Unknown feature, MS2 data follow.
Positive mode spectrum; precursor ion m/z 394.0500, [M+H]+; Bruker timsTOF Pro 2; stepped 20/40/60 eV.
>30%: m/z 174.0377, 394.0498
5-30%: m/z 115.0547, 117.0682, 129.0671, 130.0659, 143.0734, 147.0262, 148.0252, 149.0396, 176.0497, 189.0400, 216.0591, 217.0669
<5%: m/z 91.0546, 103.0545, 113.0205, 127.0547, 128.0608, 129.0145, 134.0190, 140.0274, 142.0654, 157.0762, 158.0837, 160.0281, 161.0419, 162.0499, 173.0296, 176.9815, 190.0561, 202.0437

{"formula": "C17H13F2N3O2S2", "groups": "aniline nitrogen, sulfonamide, benzene ring, aryl fluoride", "smiles": "O=S(=O)(Nc1nnc(C2(c3ccccc3)CC2)s1)c1c(F)cccc1F"}
